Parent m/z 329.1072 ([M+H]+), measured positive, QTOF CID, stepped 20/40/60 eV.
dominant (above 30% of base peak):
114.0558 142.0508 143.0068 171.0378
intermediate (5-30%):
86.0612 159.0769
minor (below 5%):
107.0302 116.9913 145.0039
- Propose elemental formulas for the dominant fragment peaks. 171.0378 C9H9ClF+; 142.0508 C6H8NO3+; 114.0558 C5H8NO2+
- Deduce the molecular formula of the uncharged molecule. C15H18ClFN2O3
- Please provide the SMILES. CC(C)(NC(=O)CN1CCOCC1=O)c1cccc(Cl)c1F
